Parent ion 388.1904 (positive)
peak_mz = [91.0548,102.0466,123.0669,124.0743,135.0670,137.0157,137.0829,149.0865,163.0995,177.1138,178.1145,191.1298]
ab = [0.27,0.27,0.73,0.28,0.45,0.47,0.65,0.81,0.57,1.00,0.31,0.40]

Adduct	[M+H]+
Formula	C20H26ClN5O
Fragments	191.1298 C10H15N4+, 177.1138 C9H13N4+, 137.0829 C6H9N4+, 137.0157 C8H6Cl+, 135.0670 C6H7N4+, 123.0669 C5H7N4+, 102.0466 C8H6+, 91.0548 C7H7+
Diagnostic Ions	91.0548 = benzyl/tropylium
Groups	alcohol, tertiary amine, benzene ring, piperazine, pyrimidine, aryl chloride
Smiles	C(CO)(c1ccc(Cl)cc1)N1CCN(c2cc(NCC3CC3)ncn2)CC1
Instrument	Bruker timsTOF Pro 2
Collision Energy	60 eV
Ccs	206.3
